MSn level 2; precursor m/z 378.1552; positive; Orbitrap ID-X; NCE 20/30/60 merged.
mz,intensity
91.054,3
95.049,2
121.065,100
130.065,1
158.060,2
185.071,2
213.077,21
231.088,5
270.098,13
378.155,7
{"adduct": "[M+H]+", "formula": "C20H19N5O3", "smiles": "COc1ccc(Cn2c(=O)n(C)c(=O)c3c(Nc4ccccc4)[nH]nc32)cc1"}
